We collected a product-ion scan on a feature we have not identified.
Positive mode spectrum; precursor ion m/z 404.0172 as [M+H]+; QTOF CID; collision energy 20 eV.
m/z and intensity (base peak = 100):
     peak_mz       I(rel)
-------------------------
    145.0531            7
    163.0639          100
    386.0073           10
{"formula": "C16H12ClF2NO5S", "groups": "carboxylic acid, aniline nitrogen, sulfonamide, benzene ring, aryl chloride", "smiles": "O=C(O)c1cccc2c1N(S(=O)(=O)c1ccc(OC(F)F)c(Cl)c1)CC2", "name": "1-[3-chloro-4-(difluoromethoxy)benzenesulfonyl]-2,3-dihydro-1H-indole-7-carboxylic acid"}
